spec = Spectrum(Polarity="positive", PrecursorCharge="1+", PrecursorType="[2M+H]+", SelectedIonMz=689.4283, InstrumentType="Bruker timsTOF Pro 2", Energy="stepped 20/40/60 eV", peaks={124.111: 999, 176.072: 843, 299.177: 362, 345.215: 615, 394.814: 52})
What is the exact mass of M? 344.2100
Best-fit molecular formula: C20H28N2O3
Structure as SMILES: CCOC1CC(NC(=O)Cc2ccc(NC(C)=O)cc2)C12CCCC2
